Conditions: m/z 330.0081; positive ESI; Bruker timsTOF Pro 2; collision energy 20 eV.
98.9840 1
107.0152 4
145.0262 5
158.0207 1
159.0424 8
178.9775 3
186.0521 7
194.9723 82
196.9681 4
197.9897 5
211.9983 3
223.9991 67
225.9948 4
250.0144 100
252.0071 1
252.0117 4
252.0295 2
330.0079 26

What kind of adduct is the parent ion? [M+H]+
neutral_monoisotopic_mass: 329.0003
Which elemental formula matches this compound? C10H10F3NO4S2
Give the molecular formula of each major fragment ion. 250.0144 C9H7F3NO2S+; 223.9991 C7H5F3NO2S+; 197.9897 C4H8NO4S2+; 194.9723 C6H2F3O2S+; 107.0152 C3H7O2S+
How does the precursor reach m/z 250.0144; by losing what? CH4O2S
Notes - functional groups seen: sulfone; sulfonamide; benzene ring; aryl fluoride
Canonical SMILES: CS(=O)(=O)C1CN(S(=O)(=O)c2ccc(F)c(F)c2F)C1
